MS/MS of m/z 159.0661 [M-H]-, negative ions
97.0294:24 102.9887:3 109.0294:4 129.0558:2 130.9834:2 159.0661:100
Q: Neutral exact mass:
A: 160.0736
Q: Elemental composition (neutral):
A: C7H12O4
Q: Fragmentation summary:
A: 109.0294 C6H5O2-; 97.0294 C5H5O2-
Q: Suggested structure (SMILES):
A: COC(C(=O)O)C1CCOC1
Q: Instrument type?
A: Orbitrap ID-X
Q: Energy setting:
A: merged NCE 20/30/60
